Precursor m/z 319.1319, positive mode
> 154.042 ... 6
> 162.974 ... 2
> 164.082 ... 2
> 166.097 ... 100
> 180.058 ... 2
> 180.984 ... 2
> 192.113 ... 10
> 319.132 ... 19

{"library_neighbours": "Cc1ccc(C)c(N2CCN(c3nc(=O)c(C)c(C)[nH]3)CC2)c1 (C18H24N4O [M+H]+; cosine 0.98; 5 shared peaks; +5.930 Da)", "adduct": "[M+H]+", "formula": "C16H19ClN4O", "fragments": "192.113 C10H14N3O+; 166.097 C8H12N3O+; 154.042 C8H9ClN+", "smiles": "c1(Cl)ccccc1N1CCN(c2nc(=O)cc(CC)[nH]2)CC1", "instrument": "Orbitrap ID-X", "collision_energy": "NCE 30"}
